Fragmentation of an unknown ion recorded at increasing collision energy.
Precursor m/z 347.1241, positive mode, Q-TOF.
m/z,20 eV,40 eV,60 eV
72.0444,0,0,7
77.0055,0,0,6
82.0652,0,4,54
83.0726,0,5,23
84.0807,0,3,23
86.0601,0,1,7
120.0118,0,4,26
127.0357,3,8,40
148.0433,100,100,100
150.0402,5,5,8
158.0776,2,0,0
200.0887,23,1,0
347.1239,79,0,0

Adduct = [M+H]+
Fragments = 200.0887 C10H12F2NO+; 148.0433 C5H10NO2S+; 127.0357 C7H5F2+; 120.0118 C3H6NO2S+; 84.0807 C5H10N+; 83.0726 C5H9N+; 82.0652 C5H8N+
Formula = C15H20F2N2O3S
Smiles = CN(Cc1ccc(F)cc1F)C(=O)CC1CS(=O)(=O)CCN1C
